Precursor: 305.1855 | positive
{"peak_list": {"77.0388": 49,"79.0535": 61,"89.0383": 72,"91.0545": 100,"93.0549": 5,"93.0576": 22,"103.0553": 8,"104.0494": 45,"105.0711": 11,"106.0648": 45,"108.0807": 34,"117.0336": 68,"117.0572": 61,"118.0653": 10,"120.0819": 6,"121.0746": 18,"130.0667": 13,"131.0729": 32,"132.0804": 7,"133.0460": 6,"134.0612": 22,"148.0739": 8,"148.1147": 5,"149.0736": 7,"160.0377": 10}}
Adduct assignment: [M+H]+. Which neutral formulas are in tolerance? C17H24N2O3 (-1.5 ppm), C15H29O4P (-7.0 ppm), C15H21FN6 (-9.7 ppm); 15 CHNOPSFCl formulas within 10 ppm. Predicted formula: C17H24N2O3. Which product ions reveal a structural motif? 77.0388 = phenyl. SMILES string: O=C(Nc1cc(C(N)=O)ccc1C)C(CC)OC1CCCC1. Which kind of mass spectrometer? Bruker timsTOF Pro 2. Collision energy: 60 eV. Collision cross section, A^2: 181.3.
